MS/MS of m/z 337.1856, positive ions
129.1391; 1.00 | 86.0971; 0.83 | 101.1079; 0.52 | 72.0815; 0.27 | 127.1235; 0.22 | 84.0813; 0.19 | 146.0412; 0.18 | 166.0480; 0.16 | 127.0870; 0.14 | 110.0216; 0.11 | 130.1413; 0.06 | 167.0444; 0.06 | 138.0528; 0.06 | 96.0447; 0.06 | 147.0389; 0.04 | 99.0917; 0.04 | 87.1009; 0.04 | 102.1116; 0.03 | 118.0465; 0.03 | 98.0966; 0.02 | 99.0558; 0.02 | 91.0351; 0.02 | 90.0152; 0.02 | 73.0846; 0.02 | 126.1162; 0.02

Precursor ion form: [M+H]+. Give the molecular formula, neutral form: C14H23F3N4O2. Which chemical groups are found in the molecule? lactam, tertiary amine, urea, trifluoromethyl. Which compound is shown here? 4-ethyl-N-[5-oxo-1-(2,2,2-trifluoroethyl)pyrrolidin-3-yl]-1,4-diazepane-1-carboxamide. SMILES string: C(N1CC(NC(=O)N2CCCN(CC)CC2)CC1=O)C(F)(F)F. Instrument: Bruker timsTOF Pro 2. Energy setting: 60 eV. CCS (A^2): 169.0.
